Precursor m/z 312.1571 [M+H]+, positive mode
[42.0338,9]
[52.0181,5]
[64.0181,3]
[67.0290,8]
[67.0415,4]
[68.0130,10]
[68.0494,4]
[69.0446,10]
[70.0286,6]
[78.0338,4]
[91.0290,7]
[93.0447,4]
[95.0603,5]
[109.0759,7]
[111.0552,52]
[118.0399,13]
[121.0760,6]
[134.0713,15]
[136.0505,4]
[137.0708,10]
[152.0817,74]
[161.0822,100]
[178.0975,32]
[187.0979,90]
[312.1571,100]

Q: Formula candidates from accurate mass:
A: C15H17N7O (+1.2 ppm), C11H22FN3O6 (+1.8 ppm), C12H18FN7O2 (-2.5 ppm); 16 CHNOPSFCl formulas within 5 ppm
Q: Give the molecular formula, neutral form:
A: C15H17N7O
Q: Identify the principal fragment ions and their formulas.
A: 187.0979 C10H11N4+, 178.0975 C9H12N3O+, 161.0822 C8H9N4+, 152.0817 C7H10N3O+, 111.0552 C5H7N2O+
Q: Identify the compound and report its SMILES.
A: COc1cc(N2CCN(c3ccn4nccc4n3)CC2)ncn1
Q: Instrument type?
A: Orbitrap ID-X, MSn scans merged into one pseudo-MS2
Q: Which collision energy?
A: stepped or merged NCE 20/40/45/60
